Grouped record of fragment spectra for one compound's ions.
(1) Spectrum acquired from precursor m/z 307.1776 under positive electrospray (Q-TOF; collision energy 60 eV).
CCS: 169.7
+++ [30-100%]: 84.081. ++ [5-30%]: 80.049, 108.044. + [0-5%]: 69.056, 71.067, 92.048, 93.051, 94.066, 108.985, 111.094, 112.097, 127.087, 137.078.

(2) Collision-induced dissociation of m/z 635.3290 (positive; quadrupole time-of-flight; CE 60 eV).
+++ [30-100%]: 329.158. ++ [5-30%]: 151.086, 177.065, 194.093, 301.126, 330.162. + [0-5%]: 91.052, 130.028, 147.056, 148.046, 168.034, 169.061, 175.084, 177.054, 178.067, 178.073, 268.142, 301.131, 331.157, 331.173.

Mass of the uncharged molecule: 306.1703 from 307.1776 as [M+H]+, 306.1699 from 635.3290 as [2M+Na]+.
Formula	C15H22N4O3
Fragments	from the [2M+Na]+ precursor, 329.158 C15H22N4NaO3+; 194.093 C9H12N3O2+; 177.065 C9H9N2O2+; 175.084 C8H12N2NaO+; 151.086 C8H11N2O+
Smiles	C1(=O)NCCCCC1NC(=O)NCc1cccnc1OCC
